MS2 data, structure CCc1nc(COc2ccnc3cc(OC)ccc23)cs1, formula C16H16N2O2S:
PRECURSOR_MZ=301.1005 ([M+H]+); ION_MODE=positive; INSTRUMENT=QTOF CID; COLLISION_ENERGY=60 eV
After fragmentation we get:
70.996 100
126.038 21
198.056 6
158.060 4
130.066 3
133.053 3
230.029 3
186.056 2
CCS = 167.4
